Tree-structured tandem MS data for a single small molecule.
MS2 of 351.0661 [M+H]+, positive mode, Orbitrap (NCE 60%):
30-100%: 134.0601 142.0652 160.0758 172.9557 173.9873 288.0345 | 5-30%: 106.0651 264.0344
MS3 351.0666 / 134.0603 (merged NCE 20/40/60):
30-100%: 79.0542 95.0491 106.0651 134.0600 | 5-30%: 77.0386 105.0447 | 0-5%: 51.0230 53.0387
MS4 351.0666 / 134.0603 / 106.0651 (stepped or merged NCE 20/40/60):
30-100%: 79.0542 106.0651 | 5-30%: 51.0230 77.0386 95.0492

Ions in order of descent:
C17H17Cl2N2O2+, minus C9H9Cl2NO gives C8H8NO+, minus CO gives C7H8N+
Question: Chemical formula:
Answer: C17H16Cl2N2O2
Question: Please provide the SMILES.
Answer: CC(=O)c1ccc(C)cc1NC(C(N)=O)c1c(Cl)cccc1Cl
Question: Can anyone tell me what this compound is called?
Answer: loviride
